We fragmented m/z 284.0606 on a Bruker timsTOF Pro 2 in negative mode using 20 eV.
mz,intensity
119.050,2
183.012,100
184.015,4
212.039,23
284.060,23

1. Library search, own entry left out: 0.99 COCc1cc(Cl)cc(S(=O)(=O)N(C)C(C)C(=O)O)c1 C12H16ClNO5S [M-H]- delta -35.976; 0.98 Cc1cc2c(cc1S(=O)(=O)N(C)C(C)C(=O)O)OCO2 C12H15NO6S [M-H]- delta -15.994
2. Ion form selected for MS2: [M-H]-
3. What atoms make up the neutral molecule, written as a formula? C12H15NO5S
4. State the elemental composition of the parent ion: C12H14NO5S-
5. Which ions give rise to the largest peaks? 212.039 C9H10NO3S-, 183.012 C8H7O3S-
6. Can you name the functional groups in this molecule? carboxylic acid, sulfonamide, benzene ring
7. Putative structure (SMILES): CC(C(=O)O)N(C)S(=O)(=O)c1ccc2c(c1)CCO2
